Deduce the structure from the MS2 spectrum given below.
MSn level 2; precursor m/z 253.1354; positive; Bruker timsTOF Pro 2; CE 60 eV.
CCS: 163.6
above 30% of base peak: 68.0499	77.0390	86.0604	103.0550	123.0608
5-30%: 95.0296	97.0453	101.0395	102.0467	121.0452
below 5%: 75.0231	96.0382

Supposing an [M+H]+ ion, M works out to 253.1354 - 1.0073 = 252.1281 Da.
Mass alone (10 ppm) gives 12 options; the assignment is C13H17FN2O2, error +2.8 ppm, RDBE 6.
Major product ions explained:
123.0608 C8H8F+, loss of C5H10N2O2
121.0452 C8H6F+, loss of C5H12N2O2
102.0467 C8H6+, loss of C5H12FN2O2
97.0453 C6H6F+, loss of C7H12N2O2
95.0296 C6H4F+, loss of C7H14N2O2
86.0604 C4H8NO+, loss of C9H10FNO
77.0390 C6H5+, loss of C7H13FN2O2; phenyl
75.0231 C6H3+, loss of C7H15FN2O2
68.0499 C4H6N+, loss of C9H12FNO2
Each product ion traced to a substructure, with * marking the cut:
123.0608 *Cc1ccc(C)c(F)c1
121.0452 *Cc1ccc(C)c(F)c1
102.0467 *Cc1ccc(C)c(*)c1
97.0453 *c1ccc(*)c(F)c1
Output: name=N-[(3-fluoro-4-methylphenyl)methyl]-4-hydroxypyrrolidine-2-carboxamide; formula=C13H17FN2O2; smiles=Cc1ccc(CNC(=O)C2CC(O)CN2)cc1F
Note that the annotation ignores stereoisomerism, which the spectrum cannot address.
